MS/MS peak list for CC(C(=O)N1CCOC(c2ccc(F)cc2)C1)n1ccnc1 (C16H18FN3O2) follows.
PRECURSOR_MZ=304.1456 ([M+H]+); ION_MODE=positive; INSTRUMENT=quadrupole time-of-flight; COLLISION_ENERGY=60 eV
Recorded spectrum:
69.0454=0.092 C3H5N2+|70.0657=0.072 C4H8N+|77.0392=0.210|83.0299=0.086|101.0393=0.083|103.0548=0.849 C8H7+|109.0454=1.000 C7H6F+|115.0549=0.118|121.0450=0.085 C8H6F+|122.0489=0.095|123.0609=0.445 C8H8F+|127.0549=0.078 C7H8FO+|133.0456=0.076 C9H6F+|135.0483=0.153 C8H6FN+|135.0611=0.114 C9H8F+|136.0562=0.166 C8H7FN+|137.0632=0.101 C8H8FN+|146.0533=0.117 C10H7F+|148.0566=0.206 C9H7FN+|162.0716=0.084 C10H9FN+
Collision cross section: 175.5
